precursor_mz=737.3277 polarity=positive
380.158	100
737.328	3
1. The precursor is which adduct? [2M+Na]+
2. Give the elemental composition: C19H23N3O4
3. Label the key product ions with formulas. 380.158 C19H23N3NaO4+
4. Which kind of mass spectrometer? Bruker timsTOF Pro 2
5. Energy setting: 20 eV
6. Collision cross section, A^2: 266.6
